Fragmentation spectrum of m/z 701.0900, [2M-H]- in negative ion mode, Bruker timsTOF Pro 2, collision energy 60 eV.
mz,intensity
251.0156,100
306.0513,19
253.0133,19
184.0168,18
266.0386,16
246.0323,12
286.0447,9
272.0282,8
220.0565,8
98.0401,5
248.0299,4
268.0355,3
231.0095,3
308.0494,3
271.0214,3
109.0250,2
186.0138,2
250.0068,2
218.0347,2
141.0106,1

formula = C14H13ClF3NO4
groups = carboxylic acid; amide; methoxy; benzene ring; pyrrolidine; trifluoromethyl; aryl chloride
smiles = COc1cc(C(=O)N2CCC(C(=O)O)(C(F)(F)F)C2)ccc1Cl
name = 1-(4-chloro-3-methoxybenzoyl)-3-(trifluoromethyl)pyrrolidine-3-carboxylic acid
